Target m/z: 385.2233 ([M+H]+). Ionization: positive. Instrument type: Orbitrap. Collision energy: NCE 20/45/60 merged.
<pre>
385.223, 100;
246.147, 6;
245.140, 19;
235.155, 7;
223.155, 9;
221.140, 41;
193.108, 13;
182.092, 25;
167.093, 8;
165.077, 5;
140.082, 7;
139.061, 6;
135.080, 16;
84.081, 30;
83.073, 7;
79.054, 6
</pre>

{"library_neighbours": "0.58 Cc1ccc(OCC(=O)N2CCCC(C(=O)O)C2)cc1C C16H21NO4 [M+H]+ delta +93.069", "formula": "C21H28N4O3", "precursor_ion": "C21H29N4O3+", "fragments": "245.140 C13H17N4O+, 223.155 C11H19N4O+, 221.140 C11H17N4O+, 193.108 C9H13N4O+, 182.092 C8H12N3O2+, 167.093 C7H11N4O+, 135.080 C9H11O+, 84.081 C5H10N+", "diagnostic_ions": "84.081 = tetrahydropyridinium (piperidine type)", "smiles": "CCc1ccc(OCC(=O)Nc2cnn(CC)c(=O)c2N2CCCCC2)cc1", "name": "N-[1-ETHYL-6-OXO-5-(PIPERIDIN-1-YL)-1,6-DIHYDROPYRIDAZIN-4-YL]-2-(4-ETHYLPHENOXY)ACETAMIDE"}
